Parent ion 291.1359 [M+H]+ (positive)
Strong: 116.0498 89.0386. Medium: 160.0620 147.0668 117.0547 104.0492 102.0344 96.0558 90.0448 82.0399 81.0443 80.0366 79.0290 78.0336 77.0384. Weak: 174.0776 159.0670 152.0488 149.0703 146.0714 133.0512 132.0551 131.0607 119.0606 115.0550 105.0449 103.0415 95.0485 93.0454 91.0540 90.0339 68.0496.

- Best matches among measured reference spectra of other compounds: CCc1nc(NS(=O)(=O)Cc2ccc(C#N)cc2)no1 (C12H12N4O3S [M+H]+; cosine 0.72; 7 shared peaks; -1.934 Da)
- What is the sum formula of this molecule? C16H14N6
- Note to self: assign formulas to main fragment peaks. 147.0668 C7H7N4+, 116.0498 C8H6N+, 89.0386 C7H5+
- Are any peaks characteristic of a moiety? 91.0540 = benzyl/tropylium; 77.0384 = phenyl
- Detected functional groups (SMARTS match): nitrile, benzene ring
- Elucidated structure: N#Cc1ccc(CNc2ccc3nnc(C4CC4)n3n2)cc1
- Instrument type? Bruker timsTOF Pro 2
- CE: 60 eV
- CCS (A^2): 175.2
